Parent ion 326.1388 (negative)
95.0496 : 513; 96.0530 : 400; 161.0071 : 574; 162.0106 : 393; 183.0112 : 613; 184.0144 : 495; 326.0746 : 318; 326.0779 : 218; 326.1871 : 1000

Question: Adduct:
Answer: [M+Cl]-
Question: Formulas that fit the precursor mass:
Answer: C14H21N5O2 (-0.4 ppm), C14H29NOS2 (+1.2 ppm), C13H25NO6 (+4.2 ppm), C11H22FN5O3 (-4.4 ppm); 6 CHNOPSFCl formulas within 5 ppm
Question: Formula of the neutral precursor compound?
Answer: C14H21N5O2
Question: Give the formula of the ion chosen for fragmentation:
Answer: C14H21ClN5O2-
Question: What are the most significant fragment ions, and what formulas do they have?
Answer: 95.0496 C6H7O-
Question: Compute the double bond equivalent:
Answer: 7
Question: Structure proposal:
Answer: c1(NC(=O)NCc2c(C)nn(C)c2C)c(C)noc1CC
Question: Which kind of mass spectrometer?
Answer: Orbitrap ID-X
Question: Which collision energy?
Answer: NCE 15/20/60 merged
